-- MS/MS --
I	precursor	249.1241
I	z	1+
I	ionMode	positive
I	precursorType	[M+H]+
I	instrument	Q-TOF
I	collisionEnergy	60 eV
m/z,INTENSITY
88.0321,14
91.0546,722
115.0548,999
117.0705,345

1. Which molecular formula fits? C13H16N2O3
2. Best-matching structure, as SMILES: c1ccc2c(c1)CC(NC(=O)NCCC(=O)O)C2
